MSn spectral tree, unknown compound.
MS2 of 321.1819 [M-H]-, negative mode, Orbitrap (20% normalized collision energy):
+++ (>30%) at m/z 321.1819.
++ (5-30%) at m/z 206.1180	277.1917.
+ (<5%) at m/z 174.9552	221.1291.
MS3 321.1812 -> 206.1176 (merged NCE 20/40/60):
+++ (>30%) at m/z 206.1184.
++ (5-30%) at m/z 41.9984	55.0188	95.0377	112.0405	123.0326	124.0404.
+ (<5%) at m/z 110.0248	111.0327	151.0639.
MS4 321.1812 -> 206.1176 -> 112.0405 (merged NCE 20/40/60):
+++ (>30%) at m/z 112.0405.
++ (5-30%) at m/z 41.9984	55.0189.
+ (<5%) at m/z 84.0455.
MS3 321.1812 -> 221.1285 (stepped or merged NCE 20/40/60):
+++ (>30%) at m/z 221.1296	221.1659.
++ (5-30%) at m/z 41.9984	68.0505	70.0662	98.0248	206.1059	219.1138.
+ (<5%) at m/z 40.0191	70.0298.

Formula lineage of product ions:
C17H25N2O4- -(C5H9NO2)-> C12H16NO2- -(C7H10)-> C5H6NO2-
C17H25N2O4- -(C5H8O2)-> C12H17N2O2-
Anyone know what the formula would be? C17H26N2O4. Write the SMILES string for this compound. C1(C)C(=O)N2C(CC3CCCCC32)C(=O)N1C(CCC)C(=O)O. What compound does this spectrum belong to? Perindoprilat Lactam A.
